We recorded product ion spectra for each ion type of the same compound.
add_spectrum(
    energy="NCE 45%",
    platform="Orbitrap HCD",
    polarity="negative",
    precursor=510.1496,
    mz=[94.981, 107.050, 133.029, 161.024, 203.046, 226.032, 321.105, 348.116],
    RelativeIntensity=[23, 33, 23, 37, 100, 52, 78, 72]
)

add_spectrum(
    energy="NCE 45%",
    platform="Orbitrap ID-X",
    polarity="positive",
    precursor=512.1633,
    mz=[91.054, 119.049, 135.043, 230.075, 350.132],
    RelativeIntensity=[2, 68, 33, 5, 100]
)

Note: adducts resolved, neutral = 511.1569 from 510.1496 as [M-H]-; 511.1560 from 512.1633 as [M+H]+.
{"formula": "C29H25N3O4S", "fragments": "from the [M+H]+ precursor, 350.132 C20H20N3OS+, 230.075 C12H12N3S+, 135.043 C8H7O2+, 119.049 C8H7O+", "smiles": "Cc1ccccc1C(=O)N1CCc2cc(-c3nc(NC(=O)Cc4ccc5c(c4)OCO5)sc3C)ccc21"}
